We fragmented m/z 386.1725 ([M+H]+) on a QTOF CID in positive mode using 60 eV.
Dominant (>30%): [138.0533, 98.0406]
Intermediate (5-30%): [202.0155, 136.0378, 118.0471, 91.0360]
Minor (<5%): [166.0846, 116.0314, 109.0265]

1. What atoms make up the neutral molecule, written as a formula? C15H26F3N3O3S
2. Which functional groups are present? sulfonamide; urea; pyrrolidine; trifluoromethyl
3. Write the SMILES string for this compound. N(CC1CC(C)(C)C1)C(=O)N1CC(C(F)(F)F)C(S(=O)(=O)N(C)C)C1
